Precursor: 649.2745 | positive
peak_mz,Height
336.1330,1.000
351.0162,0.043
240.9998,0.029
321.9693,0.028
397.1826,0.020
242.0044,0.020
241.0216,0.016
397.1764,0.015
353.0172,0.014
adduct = [2M+Na]+
formula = C17H19N3O3
precursor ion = C34H38N6NaO6+
fragments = 336.1330 C17H19N3NaO3+
instrument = Bruker timsTOF Pro 2
collision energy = 60 eV
ccs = 245.4
